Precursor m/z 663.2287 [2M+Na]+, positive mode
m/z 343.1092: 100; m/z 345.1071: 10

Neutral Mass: 320.1195
Formula: C16H20N2O3S
Rdbe: 8
Instrument: Bruker timsTOF Pro 2
Collision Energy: 40 eV
Ccs: 248.5
